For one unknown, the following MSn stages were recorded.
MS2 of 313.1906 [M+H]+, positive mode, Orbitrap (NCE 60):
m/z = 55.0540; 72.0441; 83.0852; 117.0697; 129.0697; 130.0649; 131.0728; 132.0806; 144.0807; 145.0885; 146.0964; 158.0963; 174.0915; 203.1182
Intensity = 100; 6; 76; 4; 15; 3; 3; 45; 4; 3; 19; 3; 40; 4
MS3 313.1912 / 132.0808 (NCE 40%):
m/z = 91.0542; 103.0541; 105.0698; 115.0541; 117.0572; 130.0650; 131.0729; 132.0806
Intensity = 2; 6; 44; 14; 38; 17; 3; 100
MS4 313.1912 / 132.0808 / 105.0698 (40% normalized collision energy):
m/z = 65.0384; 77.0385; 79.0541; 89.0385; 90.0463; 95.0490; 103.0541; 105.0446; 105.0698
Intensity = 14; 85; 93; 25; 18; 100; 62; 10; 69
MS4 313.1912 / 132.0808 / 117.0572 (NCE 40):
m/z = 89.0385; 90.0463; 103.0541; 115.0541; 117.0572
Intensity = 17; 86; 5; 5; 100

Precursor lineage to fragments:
C19H25N2O2+, minus C10H15NO2 gives C9H10N+, minus CHN gives C8H9+
C19H25N2O2+, minus C10H15NO2 gives C9H10N+, minus CH3 gives C8H7N+
Formula: C19H24N2O2
Smiles: O=C(C1CCCCC1)N1CC(=O)N2CCc3ccccc3C2C1
Name: Praziquantel
